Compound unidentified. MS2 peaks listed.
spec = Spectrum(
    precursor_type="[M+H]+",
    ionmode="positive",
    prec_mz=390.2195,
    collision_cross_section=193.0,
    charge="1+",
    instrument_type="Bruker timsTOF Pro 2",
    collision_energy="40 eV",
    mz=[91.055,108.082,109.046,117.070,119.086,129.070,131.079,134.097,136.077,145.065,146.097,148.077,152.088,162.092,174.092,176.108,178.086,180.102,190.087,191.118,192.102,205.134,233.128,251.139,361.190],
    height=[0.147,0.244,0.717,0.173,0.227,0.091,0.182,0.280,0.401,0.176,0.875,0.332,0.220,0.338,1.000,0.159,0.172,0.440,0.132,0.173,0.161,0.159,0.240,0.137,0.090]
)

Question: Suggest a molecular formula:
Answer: C21H28FN3O3
Question: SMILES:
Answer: CC(=O)NCC12CC(C(=O)N(C)Cc3cccc(F)c3)(C1)C1(CCNCC1)O2
